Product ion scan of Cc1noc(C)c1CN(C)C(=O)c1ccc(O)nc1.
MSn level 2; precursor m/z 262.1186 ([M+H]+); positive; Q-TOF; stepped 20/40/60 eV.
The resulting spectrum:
abundant, > 30 %: 110.0612 122.0246 135.0563 153.0667 262.1196
less abundant, 5–30 %: 82.0666 94.0299 219.0777 221.0930
low abundance, ≤ 5 %: 78.0350 80.0509 92.0378 107.0613 120.0325 124.0765 141.1035 165.0668
CCS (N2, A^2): 162.4
